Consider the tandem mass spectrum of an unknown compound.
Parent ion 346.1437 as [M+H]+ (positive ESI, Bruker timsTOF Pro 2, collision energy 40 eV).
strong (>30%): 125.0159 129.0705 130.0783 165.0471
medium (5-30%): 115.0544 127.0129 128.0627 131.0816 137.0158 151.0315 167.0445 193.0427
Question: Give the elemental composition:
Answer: C17H20ClN5O
Question: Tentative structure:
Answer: NC1CN(C(=O)C2(Cc3ccccc3Cl)CC2)CC1n1ccnn1
